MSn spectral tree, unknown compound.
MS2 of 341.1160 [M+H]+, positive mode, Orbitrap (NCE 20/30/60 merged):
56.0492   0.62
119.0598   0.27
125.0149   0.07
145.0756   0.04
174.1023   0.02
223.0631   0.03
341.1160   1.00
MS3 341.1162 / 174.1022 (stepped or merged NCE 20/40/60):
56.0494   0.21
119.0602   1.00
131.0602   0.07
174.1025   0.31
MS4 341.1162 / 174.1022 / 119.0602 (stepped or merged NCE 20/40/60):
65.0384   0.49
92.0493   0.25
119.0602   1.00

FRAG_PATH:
C18H18ClN4O+, minus C8H6ClNO gives C10H12N3+, minus C3H5N gives C7H7N2+
{"formula": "C18H17ClN4O", "smiles": "O=C(NCc1ccc(Cl)cc1)N1CC(n2cnc3ccccc32)C1"}
